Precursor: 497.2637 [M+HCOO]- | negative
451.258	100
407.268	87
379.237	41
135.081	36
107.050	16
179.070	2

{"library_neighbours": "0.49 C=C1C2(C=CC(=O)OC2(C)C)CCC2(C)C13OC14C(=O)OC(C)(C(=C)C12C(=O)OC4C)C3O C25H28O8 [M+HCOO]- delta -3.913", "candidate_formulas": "C16H37F4N6O2P (+0.7 ppm), C25H38F2N2OS (-4.0 ppm), C27H36N2O4 (-4.4 ppm); 43 CHNOPSFCl formulas within 5 ppm", "formula": "C27H36N2O4", "rdbe": "11", "np_class": "Terpenoids > Diterpenoids", "name": "Repaglinide", "smiles": "CCOc1cc(CC(=O)NC(CC(C)C)c2ccccc2N2CCCCC2)ccc1C(=O)O", "reported_from": "Salvia regla", "instrument": "Orbitrap ID-X", "collision_energy": "NCE 20%"}
